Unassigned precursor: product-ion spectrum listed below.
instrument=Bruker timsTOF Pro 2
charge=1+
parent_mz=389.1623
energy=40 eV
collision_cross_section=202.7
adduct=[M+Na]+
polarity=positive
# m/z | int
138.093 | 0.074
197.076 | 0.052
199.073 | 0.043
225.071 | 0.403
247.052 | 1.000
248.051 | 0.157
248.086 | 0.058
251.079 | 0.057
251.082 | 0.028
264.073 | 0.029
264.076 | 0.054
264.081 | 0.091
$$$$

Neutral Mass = 366.1726
Precursor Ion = C17H26N4NaO3S+
Fragments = 247.052 C10H12N2NaO2S+; 197.076 C9H13N2OS+
Formula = C17H26N4O3S
Rdbe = 7
Groups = amide, phenol, urea, thioether, pyrimidine
Smiles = CCCc1cc(O)nc(SC(C)C(=O)NC(=O)NC2CCCCC2)n1
Name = 1-cyclohexyl-3-{2-[(4-hydroxy-6-propylpyrimidin-2-yl)sulfanyl]propanoyl}urea
